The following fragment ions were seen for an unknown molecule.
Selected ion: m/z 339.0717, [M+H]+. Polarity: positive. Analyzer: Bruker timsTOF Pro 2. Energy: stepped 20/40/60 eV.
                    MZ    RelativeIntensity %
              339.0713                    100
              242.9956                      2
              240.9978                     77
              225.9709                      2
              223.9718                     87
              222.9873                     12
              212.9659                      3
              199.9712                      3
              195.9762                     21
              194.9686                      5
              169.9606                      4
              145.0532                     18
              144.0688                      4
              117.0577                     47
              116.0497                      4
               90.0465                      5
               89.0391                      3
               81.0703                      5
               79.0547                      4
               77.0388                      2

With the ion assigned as [M+H]+, the free molecule has mass 339.0717 - 1.0073 = 338.0644.
The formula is C15H19BrN2O2 (+4.2 ppm, RDBE 7).
Consistent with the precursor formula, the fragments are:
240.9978 C9H10BrN2O+, loss of C6H10O
223.9718 C9H7BrNO+, loss of C6H13NO
195.9762 C8H7BrN+, loss of C7H13NO2
145.0532 C9H7NO+, loss of C6H13BrNO
117.0577 C8H7N+, loss of C7H13BrNO2
Cleaved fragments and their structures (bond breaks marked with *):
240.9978 *NC(=O)c1cc(Br)cnc1C1CC1
223.9718 *C(=O)c1cc(Br)cnc1C1CC1
195.9762 *c1cc(Br)cnc1C1CC1
145.0532 *C(=O)c1cc(*)cnc1C1CC1
Identification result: 5-bromo-N-(1-cyclobutyl-2-hydroxyethyl)-2-cyclopropylpyridine-3-carboxamide (C15H19BrN2O2) with SMILES O=C(NC(CO)C1CCC1)c1cc(Br)cnc1C1CC1.
